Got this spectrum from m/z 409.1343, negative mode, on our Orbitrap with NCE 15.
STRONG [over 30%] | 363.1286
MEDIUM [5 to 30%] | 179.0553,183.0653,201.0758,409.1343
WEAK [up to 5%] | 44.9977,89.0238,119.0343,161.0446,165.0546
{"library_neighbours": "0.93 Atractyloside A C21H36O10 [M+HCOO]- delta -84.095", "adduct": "[M+HCOO]-", "neutral_mass": "364.1369", "candidate_formulas": "C10H25ClN4O8 (0.0 ppm), C10H24ClF2N6O2P (+1.7 ppm), C15H24O10 (-2.3 ppm), C11H21ClN8O4 (-3.7 ppm), C25H17FN2 (-4.1 ppm); 49 CHNOPSFCl formulas within 5 ppm", "formula": "C15H24O10", "fragments": "363.1286 C15H23O10-, 201.0758 C9H13O5-, 183.0653 C9H11O4-", "neutral_losses": "CH2O2 (formic acid from the adduct) to 363.1286", "class": "Lipids and lipid-like molecules > Prenol lipids > Terpene glycosides", "smiles": "CC1(O)CC(O)C2(O)C=COC(OC3OC(CO)C(O)C(O)C3O)C12", "name": "Harpagide", "reported_from": "Scrophularia ningpoensis, Harpagophytum procumbens, Ajuga reptans and others"}
